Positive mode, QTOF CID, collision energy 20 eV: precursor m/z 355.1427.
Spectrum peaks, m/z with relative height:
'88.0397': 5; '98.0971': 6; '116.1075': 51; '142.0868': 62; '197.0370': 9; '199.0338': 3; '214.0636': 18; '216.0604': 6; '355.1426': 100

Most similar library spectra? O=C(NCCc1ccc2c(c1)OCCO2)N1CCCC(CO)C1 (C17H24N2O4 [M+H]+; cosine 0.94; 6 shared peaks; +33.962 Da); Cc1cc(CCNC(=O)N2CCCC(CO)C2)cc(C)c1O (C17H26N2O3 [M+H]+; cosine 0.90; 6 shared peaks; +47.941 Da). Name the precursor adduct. [M+H]+. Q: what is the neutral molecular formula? C17H23ClN2O4. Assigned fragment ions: 214.0636 C10H13ClNO2+, 142.0868 C7H12NO2+, 116.1075 C6H14NO+. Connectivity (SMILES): O=C(NCCc1cc(Cl)c2c(c1)OCCO2)N1CCCC(CO)C1.
